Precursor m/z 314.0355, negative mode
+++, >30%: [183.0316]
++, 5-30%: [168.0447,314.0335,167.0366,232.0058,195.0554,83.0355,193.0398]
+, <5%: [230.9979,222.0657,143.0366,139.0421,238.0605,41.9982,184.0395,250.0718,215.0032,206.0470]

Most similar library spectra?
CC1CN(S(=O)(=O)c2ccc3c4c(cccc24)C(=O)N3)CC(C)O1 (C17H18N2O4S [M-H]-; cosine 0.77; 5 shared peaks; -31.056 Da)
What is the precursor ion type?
[M-H]-
Give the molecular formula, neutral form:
C13H9N5O3S
Give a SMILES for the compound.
O=C1Nc2ccc(S(=O)(=O)Nc3ncn[nH]3)c3cccc1c23
Instrument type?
Orbitrap ID-X, MSn scans merged into one pseudo-MS2
Which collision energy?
merged NCE 20/30/40/60
